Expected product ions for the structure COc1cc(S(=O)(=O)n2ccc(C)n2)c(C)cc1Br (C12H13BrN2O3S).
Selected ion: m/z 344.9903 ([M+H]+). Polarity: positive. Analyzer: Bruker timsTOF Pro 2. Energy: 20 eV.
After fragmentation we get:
Dominant (>30%): 198.975 262.937
Intermediate (5-30%): 226.982 344.990
